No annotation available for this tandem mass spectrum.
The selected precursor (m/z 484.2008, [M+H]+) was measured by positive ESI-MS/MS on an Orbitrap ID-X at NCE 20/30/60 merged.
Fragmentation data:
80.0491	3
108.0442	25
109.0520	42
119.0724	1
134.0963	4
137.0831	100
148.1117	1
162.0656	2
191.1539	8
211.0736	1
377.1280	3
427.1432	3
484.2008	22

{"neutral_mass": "483.1940", "fragments": "427.1432 C21H23N4O4S+; 191.1539 C12H19N2+; 134.0963 C9H12N+; 109.0520 C6H7NO+; 108.0442 C6H6NO+", "formula": "C24H29N5O4S", "smiles": "CCOc1ccc(NS(=O)(=O)c2cc(C(=O)N3CCN(c4cccc(C)c4)C(C)C3)n[nH]2)cc1"}
